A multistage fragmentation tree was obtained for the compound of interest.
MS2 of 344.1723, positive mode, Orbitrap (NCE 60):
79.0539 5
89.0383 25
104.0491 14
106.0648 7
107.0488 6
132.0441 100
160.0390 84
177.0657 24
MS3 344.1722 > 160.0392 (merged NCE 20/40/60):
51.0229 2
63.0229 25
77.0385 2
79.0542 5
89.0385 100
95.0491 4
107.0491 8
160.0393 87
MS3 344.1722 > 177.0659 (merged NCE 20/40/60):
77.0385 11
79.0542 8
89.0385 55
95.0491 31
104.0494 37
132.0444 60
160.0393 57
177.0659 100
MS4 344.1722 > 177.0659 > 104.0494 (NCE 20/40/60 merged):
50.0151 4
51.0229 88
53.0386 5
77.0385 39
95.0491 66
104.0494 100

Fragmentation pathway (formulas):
C17H22N5O3+ -(C8H16N4O)-> C9H6NO2+
C17H22N5O3+ -(C8H13N3O)-> C9H9N2O2+ -(C2H3NO2)-> C7H6N+
Q: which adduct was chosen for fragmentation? [M+H]+. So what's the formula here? C17H21N5O3. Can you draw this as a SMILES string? n1c(C)noc1C1CCN(C(=O)c2ccc(CNC(N)=O)cc2)CC1.
